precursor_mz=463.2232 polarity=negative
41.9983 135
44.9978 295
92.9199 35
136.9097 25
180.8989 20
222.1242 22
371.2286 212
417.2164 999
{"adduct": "[M+HCOO]-", "formula": "C18H34N4O5S", "precursor_ion": "C19H35N4O7S-", "fragments": "417.2164 C18H33N4O5S-, 371.2286 C17H31N4O5-, 41.9983 CNO-", "neutral_losses": "CH2O2 (formic acid from the adduct) to 417.2164", "smiles": "NCCOCCOCCOCCNC(=O)CCCCC1SCC2NC(=O)NC21", "name": "Biotin-PEG3-Amine", "instrument": "Orbitrap ID-X, MSn scans merged into one pseudo-MS2", "collision_energy": "merged NCE 15/20/40/60"}
